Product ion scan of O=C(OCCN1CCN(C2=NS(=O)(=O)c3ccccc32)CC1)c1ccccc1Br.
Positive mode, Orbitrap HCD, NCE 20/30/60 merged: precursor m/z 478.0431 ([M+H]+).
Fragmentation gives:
S [above 30% of base peak]: m/z 182.9442 [C7H4BrO+]	235.0537 [C11H11N2O2S+]	278.0958 [C13H16N3O2S+]
M [5-30%]: m/z 209.0381 [C9H9N2O2S+]	226.9704 [C9H8BrO2+]	478.0429 [C20H21BrN3O4S+]
W [below 5%]: m/z 68.0493 [C4H6N+]	70.0650 [C4H8N+]	94.0412 [C6H6O+]	152.0164	171.0918 [C11H11N2+]	208.0428 [C10H10NO2S+]
